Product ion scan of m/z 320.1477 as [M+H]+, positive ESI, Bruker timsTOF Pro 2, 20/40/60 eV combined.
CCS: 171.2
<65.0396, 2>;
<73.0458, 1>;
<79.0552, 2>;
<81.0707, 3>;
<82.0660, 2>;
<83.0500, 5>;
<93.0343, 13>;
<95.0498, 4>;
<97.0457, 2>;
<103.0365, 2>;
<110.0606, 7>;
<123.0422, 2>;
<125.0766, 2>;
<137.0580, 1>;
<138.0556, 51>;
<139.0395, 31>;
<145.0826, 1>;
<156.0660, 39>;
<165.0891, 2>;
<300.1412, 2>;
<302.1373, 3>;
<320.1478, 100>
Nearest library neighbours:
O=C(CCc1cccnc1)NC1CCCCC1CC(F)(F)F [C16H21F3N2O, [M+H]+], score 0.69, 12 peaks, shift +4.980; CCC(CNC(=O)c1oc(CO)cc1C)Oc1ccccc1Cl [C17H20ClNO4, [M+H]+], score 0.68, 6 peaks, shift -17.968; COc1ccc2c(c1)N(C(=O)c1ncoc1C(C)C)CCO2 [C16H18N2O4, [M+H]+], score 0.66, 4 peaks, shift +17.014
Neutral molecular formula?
C15H20F3NO3
Elemental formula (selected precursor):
C15H21F3NO3+
Determine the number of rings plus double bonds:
5
Annotated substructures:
amide; alcohol; furan; trifluoromethyl
Give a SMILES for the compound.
Cc1cc(CO)oc1C(=O)NC1CCCCC1CC(F)(F)F
